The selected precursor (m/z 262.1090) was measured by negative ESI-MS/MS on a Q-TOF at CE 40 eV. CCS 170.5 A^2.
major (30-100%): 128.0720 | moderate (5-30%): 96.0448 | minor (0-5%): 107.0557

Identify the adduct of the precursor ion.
[M-H]-
What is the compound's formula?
C14H17NO4
Determine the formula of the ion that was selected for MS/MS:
C14H16NO4-
Label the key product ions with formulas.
128.0720 C6H10NO2-, 96.0448 C5H6NO-
Identify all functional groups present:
carboxylic acid; amide; methoxy; benzene ring
Best-matching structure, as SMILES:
COC(C(=O)NCc1cccc(C(=O)O)c1)C1CC1
